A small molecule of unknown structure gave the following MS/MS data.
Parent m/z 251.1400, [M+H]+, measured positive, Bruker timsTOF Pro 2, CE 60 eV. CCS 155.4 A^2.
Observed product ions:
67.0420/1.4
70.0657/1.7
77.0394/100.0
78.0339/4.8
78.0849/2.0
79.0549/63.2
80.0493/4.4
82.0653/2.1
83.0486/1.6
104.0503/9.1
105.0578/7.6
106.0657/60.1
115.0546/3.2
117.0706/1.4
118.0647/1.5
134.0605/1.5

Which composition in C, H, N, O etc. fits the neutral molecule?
C13H18N2O3
What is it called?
3-cyclopropyl-N-[(3-hydroxyoxolan-3-yl)methyl]-1H-pyrrole-2-carboxamide
Structure, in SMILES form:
O=C(NCC1(O)CCOC1)c1[nH]ccc1C1CC1
